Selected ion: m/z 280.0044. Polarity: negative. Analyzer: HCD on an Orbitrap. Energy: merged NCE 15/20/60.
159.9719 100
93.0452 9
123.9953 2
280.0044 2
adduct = [M-H]-
neutral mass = 281.0123
formula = C12H9Cl2N3O
fragments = 159.9719 C6H4Cl2N-; 93.0452 C5H5N2-
groups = urea, benzene ring, pyridine, aryl chloride
smiles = O=C(Nc1cccnc1)Nc1cc(Cl)ccc1Cl
